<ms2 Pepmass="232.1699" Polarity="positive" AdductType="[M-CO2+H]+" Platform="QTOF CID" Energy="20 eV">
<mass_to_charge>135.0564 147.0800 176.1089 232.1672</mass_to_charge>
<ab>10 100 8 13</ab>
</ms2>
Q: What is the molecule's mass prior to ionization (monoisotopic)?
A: 275.1521
Q: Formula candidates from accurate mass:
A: C16H21NO3 (+1.1 ppm), C9H21N7OS (-1.4 ppm), C13H22FNO4 (-3.0 ppm), C10H22N5O2P (+4.9 ppm), C14H18FN5 (-7.9 ppm); 9 CHNOPSFCl formulas within 10 ppm
Q: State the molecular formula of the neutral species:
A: C16H21NO3
Q: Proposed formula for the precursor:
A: C15H22NO+
Q: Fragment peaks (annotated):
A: 147.0800 C10H11O+
Q: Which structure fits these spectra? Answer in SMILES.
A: CC(C)c1cccc(C(=O)NC(CC2CC2)C(=O)O)c1
